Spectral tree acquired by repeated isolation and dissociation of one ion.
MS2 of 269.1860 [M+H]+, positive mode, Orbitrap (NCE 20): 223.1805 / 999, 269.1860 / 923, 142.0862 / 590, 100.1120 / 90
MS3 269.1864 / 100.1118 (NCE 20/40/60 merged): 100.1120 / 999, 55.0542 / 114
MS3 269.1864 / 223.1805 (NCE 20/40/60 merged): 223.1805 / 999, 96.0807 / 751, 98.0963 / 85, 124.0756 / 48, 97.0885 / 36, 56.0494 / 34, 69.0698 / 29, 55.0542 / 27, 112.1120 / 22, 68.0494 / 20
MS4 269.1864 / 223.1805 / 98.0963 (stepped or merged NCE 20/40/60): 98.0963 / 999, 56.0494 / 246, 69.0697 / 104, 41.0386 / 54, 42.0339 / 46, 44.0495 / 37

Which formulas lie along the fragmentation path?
C14H25N2O3+, minus C8H11NO3 gives C6H14N+
C14H25N2O3+, minus CH2O2 gives C13H23N2O+, minus C7H11NO gives C6H12N+
1. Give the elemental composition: C14H24N2O3
2. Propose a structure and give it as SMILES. OC(=O)C1(C)CCCN1CC(=O)N1CCC(C)CC1
